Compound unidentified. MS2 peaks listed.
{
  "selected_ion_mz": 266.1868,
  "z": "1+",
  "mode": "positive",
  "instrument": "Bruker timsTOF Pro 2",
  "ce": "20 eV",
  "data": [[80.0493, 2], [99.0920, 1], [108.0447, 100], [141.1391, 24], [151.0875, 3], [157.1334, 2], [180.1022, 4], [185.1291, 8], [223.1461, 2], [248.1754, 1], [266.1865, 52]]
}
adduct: [M+H]+
fragments: 185.1291 C9H17N2O2+, 151.0875 C8H11N2O+, 141.1391 C8H17N2+, 108.0447 C6H6NO+
formula: C14H23N3O2
rdbe: 5
groups: amide; alcohol; tertiary amine; piperazine
smiles: CCC(O)CN1CCN(C(=O)c2cccn2C)CC1
